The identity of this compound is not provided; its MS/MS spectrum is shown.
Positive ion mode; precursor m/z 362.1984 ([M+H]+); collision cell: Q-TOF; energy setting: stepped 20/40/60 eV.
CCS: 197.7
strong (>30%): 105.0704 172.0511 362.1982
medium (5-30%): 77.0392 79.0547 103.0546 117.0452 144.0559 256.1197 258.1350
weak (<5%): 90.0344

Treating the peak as [M+H]+ leaves a neutral of 362.1984 - 1.0073 = 361.1911 Da.
Exam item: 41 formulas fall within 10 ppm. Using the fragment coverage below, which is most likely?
C18H24FN5O2 -0.8 ppm, 100%
C19H28N3O2P -2.2 ppm, 95%
C21H23N5O +2.4 ppm, 100%
C18H27N5OS -6.9 ppm, 100%
Result: C21H23N5O (+2.4 ppm, RDBE 13). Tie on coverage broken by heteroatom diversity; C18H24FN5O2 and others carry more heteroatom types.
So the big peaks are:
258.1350 C13H16N5O+, loss of C8H8
172.0511 C9H6N3O+, loss of C12H18N2
144.0559 C8H6N3+, loss of C13H18N2O
105.0704 C8H9+, loss of C13H15N5O
103.0546 C8H7+, loss of C13H17N5O
79.0547 C6H7+, loss of C15H17N5O
77.0392 C6H5+, loss of C15H19N5O; phenyl
Pieces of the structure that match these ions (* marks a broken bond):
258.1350 *N1CCN(C(=O)c2ccc(-c3ncn[nH]3)cc2)CC1
172.0511 *C(=O)c1ccc(-c2ncn[nH]2)cc1
144.0559 *c1ccc(-c2ncn[nH]2)cc1
105.0704 *Cc1ccccc1C
The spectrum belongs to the C21H23N5O compound Cc1ccccc1CN1CCN(C(=O)c2ccc(-c3ncn[nH]3)cc2)CC1.
